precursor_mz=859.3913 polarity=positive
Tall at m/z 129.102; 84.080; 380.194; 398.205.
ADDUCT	[M+H]+
NEUTRAL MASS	858.3832
FORMULA	C33H54N12O15
FRAGMENTS	129.102 C6H13N2O+, 84.080 C5H10N+
GROUPS	carboxylic acid; amide; lactam; alcohol; primary amine
SMILES	OCC(NC(=O)C(CCCCN)NC(=O)C(C)NC(=O)C1CCC(=O)N1)C(=O)NC(CCC(N)=O)C(=O)NCC(=O)NCC(=O)NC(CO)C(=O)NC(CC(N)=O)C(=O)O
NAME	Nonathymulin
INSTRUMENT	Orbitrap ID-X
COLLISION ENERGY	NCE 30
